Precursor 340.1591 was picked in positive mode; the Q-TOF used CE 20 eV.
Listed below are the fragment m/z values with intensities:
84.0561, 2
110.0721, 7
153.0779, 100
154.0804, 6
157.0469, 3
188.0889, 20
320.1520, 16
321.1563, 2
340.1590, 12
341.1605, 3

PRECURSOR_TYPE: [M+H]+. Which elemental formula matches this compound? C15H19F2N5O2. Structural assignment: CC(NC(=O)N(C)Cc1cccc(OC(F)F)c1)c1nncn1C.
